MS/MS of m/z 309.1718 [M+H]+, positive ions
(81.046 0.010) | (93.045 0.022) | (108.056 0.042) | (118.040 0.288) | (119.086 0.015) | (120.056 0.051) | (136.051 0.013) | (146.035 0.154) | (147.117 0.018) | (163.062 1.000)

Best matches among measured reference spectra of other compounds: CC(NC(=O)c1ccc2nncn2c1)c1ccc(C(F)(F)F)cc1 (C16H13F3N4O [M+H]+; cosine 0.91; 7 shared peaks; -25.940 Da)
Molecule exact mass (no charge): 308.1637
Which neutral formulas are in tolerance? C18H20N4O (+2.6 ppm), C14H26ClFN2O2 (-7.0 ppm), C11H17FN10 (+7.6 ppm), C12H25ClN4O3 (+9.8 ppm); 24 CHNOPSFCl formulas within 10 ppm
Top-ranked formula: C18H20N4O
Proposed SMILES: CCc1ccc(C(C)(C)NC(=O)c2ccc3nncn3c2)cc1
MS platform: Bruker timsTOF Pro 2
Which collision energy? 40 eV
Collision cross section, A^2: 185.6
